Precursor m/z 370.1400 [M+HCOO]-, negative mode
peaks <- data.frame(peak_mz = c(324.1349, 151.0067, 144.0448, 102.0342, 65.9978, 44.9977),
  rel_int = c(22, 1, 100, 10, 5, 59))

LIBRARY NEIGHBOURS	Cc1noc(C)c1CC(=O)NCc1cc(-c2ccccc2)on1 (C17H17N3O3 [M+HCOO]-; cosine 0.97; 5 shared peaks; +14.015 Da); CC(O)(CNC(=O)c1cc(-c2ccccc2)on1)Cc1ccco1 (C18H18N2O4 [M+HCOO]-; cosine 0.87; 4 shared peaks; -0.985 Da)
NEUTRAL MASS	325.1426
FORMULA	C18H19N3O3
SMILES	Cn1cccc1C(O)CCNC(=O)c1cc(-c2ccccc2)on1
INSTRUMENT	Orbitrap ID-X
COLLISION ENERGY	NCE 15/20/60 merged
